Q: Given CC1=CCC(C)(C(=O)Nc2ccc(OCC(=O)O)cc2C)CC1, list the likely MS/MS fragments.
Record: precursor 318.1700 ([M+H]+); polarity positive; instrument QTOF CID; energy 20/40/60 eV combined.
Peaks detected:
BIG PEAKS [>30%]: [109.102 [C8H13+],180.066 [C9H10NO3+],318.171 [C18H24NO4+]]
MID-SIZE PEAKS [5-30%]: [93.058 [C6H7N+],121.053 [C7H7NO+],122.060 [C7H8NO+]]
SMALL PEAKS [<5%]: [67.055 [C5H7+],79.055 [C6H7+],81.070 [C6H9+],111.117 [C8H15+],134.060 [C8H8NO+],208.061 [C10H10NO4+],250.108 [C13H16NO4+]]
Ion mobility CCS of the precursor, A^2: 179.2
